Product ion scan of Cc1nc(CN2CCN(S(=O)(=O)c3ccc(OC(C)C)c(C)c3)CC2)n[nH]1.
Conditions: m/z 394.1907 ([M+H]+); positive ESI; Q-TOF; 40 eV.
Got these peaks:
High (> 30 %) | 139.0987 [C6H11N4+] / 311.1430 [C15H23N2O3S+]
Mid (5–30 %) | 96.0569 [C4H6N3+] / 97.0771 [C5H9N2+] / 107.0502 [C7H7O+] / 121.0657 / 125.0830 [C5H9N4+] / 151.0987 [C7H11N4+] / 171.0117 [C7H7O3S+] / 213.0587 [C10H13O3S+] / 269.0963 [C12H17N2O3S+]
Low (≤ 5 %) | 180.1252 [C8H14N5+]
CCS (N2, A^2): 203.7
